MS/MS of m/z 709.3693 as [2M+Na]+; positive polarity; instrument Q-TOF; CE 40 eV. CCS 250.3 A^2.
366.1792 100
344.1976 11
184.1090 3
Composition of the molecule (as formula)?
C19H25N3O3
Which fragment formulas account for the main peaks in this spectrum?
366.1792 C19H25N3NaO3+, 184.1090 C11H15NNa+
Give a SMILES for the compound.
n1oc(C2C(C)OCCN2C(=O)CCc2cc(C)cc(C)c2)nc1C
What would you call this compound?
3-(3,5-dimethylphenyl)-1-[(2R,3S)-2-methyl-3-(3-methyl-1,2,4-oxadiazol-5-yl)morpholin-4-yl]propan-1-one
